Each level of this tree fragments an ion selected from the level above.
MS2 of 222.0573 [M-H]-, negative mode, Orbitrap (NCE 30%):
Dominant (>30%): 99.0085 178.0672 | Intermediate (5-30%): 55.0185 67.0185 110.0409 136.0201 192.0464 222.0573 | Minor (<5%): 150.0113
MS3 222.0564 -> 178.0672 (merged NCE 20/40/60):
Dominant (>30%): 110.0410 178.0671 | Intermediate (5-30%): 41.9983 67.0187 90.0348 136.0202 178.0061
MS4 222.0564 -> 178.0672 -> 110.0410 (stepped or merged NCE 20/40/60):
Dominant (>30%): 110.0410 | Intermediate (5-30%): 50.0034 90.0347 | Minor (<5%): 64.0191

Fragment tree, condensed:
C11H9FNO3- -(CO2)-> C10H9FNO- -(C4H4O)-> C6H5FN-
Question: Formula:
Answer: C11H10FNO3
Question: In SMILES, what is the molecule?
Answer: O=C(O)C1CC(=O)N(c2ccc(F)cc2)C1
